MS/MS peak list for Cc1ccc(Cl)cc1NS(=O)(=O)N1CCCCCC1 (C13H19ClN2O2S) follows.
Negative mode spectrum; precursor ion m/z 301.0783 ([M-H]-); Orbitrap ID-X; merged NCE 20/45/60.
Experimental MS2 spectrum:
301.078 [100.0]  139.019 [31.6]  63.962 [8.3]  162.059 [7.9]  202.981 [7.6]
64.970 [5.6]  140.998 [3.1]  140.027 [2.1]
